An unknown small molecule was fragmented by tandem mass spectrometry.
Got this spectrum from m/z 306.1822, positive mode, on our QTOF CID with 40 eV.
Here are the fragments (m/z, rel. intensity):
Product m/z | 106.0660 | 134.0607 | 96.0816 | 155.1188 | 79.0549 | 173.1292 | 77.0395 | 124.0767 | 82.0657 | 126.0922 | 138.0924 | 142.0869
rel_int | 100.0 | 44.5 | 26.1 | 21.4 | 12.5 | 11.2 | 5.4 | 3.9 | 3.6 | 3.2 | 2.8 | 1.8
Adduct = [M+H]+
Neutral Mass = 305.1739
Precursor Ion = C16H24N3O3+
Fragments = 155.1188 C8H15N2O+; 134.0607 C8H8NO+; 106.0660 C7H8N+; 96.0816 C6H10N+; 79.0549 C6H7+
Formula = C16H23N3O3
Rdbe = 7
Groups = amide, alcohol, piperidine
Smiles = CNC(=O)CC1(O)CCCN(C(=O)c2cc[nH]c2C2CC2)C1
Name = 2-[1-(2-cyclopropyl-1H-pyrrole-3-carbonyl)-3-hydroxypiperidin-3-yl]-N-methylacetamide
